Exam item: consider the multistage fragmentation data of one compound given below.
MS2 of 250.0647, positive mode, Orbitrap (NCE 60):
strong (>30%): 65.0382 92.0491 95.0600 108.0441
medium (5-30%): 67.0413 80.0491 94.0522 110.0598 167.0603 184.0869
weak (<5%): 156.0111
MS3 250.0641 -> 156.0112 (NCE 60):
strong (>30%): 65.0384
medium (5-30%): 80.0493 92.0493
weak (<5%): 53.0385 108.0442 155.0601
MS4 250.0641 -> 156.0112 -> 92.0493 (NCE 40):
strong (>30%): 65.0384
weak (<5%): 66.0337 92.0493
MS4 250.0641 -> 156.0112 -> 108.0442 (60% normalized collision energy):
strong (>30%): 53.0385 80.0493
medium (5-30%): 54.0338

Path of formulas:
C11H12N3O2S+ -(C5H6N2)-> C6H6NO2S+ -(O2S)-> C6H6N+
C11H12N3O2S+ -(C5H6N2)-> C6H6NO2S+ -(OS)-> C6H6NO+
PRECURSOR_TYPE: [M+H]+
Which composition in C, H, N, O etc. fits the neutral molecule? C11H11N3O2S
Best-matching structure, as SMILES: Nc1ccc(S(=O)(=O)Nc2ccccn2)cc1
Name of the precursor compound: sulfapyridine
